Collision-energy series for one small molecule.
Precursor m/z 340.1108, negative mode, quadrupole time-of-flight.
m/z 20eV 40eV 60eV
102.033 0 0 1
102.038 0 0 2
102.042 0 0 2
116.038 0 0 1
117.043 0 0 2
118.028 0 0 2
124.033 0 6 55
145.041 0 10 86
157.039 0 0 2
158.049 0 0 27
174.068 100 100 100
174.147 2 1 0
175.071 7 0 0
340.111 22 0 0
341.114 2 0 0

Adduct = [M-H]-
Fragments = 174.068 C9H8N3O-; 158.049 C9H6N2O-; 145.041 C8H5N2O-
Formula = C18H16FN3O3
Smiles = COc1ccc(F)cc1CC(=O)NCc1nc2ccccc2c(=O)[nH]1
